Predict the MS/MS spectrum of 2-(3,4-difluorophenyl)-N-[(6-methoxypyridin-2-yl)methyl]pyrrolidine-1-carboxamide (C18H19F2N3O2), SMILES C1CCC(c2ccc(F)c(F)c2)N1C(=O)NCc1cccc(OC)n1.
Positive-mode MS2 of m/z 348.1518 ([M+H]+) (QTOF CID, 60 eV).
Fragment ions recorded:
strong (>30%): 127.0358 122.0604
medium (5-30%): 167.0671 152.0434 147.0609 107.0361 94.0656 77.0391
